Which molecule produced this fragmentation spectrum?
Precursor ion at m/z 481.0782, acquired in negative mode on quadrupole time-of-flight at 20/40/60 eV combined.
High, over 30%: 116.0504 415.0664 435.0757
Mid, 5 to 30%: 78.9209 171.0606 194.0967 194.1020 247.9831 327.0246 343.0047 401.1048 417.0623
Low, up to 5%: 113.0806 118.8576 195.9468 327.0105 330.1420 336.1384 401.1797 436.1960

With [M+HCOO]- as the ion type, we get M = 481.0782 - 44.9982 = 436.0800.
The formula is C20H22BrFN2O3 (+0.5 ppm, RDBE 10).
Here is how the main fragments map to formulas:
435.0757 C20H21BrFN2O3-, loss of formic acid from the adduct (CH2O2)
415.0664 C20H20BrN2O3-, loss of CH3FO2
116.0504 C8H6N-, loss of C13H17BrFNO5
Verdict: COc1ccc(CNC(=O)C(c2ccccc2F)N2CCOCC2)cc1Br (formula C20H22BrFN2O3).
